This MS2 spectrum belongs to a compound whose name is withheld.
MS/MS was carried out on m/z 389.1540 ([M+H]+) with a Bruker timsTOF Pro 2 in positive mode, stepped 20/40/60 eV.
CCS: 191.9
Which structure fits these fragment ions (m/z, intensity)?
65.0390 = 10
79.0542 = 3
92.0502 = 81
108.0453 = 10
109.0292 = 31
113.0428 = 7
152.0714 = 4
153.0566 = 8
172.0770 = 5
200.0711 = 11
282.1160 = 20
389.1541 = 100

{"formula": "C20H24N2O4S", "smiles": "Cc1cocc1C(=O)N1CCOC2(CCS(=O)(=Nc3ccccc3)CC2)C1"}
